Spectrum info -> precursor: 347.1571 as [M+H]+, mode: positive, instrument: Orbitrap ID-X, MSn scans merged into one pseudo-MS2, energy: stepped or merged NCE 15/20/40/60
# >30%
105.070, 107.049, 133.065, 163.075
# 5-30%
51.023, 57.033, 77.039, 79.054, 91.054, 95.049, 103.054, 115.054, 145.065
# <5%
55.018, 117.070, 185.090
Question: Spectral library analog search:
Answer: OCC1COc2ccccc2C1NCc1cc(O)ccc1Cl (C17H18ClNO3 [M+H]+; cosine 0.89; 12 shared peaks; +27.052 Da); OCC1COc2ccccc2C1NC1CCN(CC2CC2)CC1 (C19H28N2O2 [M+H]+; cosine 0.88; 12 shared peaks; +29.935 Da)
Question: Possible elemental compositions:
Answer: C14H18N8O3 (-1.0 ppm), C14H23F5N2S (-1.1 ppm), C19H20F2N2O2 (+1.6 ppm), C16H21F3N2O3 (-1.7 ppm), C9H21F3N8OS (-3.7 ppm); 33 CHNOPSFCl formulas within 5 ppm
Question: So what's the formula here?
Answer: C16H21F3N2O3
Question: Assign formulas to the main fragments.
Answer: 163.075 C10H11O2+; 133.065 C9H9O+; 107.049 C7H7O+; 105.070 C8H9+; 79.054 C6H7+
Question: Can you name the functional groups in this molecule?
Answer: alcohol, urea, benzene ring, trifluoromethyl
Question: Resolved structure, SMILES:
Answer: CC(C)C(NC(=O)NC1c2ccccc2OCC1CO)C(F)(F)F
